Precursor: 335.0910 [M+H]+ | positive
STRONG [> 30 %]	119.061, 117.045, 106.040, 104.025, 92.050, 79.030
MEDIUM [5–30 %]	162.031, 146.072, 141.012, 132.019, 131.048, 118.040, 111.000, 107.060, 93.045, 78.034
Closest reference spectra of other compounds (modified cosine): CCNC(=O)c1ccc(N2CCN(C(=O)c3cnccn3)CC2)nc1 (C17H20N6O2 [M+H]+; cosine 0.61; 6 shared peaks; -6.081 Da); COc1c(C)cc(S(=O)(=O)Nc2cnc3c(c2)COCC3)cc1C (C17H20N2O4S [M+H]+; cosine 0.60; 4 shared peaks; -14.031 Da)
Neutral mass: 334.0833
Which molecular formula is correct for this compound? C15H15ClN4O3
Output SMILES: CC(CNC(=O)c1nccnc1C(N)=O)Oc1ccc(Cl)cc1
What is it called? N2-[(2S)-2-(4-chlorophenoxy)propyl]pyrazine-2,3-dicarboxamide
Instrument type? Bruker timsTOF Pro 2
CE: 60 eV
CCS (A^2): 169.3
